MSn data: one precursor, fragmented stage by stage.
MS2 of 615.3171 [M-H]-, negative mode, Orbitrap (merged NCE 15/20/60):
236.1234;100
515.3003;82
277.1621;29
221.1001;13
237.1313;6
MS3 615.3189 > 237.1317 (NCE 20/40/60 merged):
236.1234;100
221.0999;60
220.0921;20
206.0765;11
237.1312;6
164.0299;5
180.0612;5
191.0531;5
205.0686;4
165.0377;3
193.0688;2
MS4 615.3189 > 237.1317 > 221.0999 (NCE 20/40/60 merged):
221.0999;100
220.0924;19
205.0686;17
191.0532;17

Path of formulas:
C35H51O5S2- -(C21H30O4S)-> C14H21OS- -(CH4)-> C13H17OS-
1. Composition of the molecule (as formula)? C35H52O5S2
2. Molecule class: Benzenoids > Phenol esters
3. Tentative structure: CC(C)(Sc1cc(C(C)(C)C)c(O)c(C(C)(C)C)c1)Sc1cc(C(C)(C)C)c(OC(=O)CCC(=O)O)c(C(C)(C)C)c1
4. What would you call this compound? Succinobucol
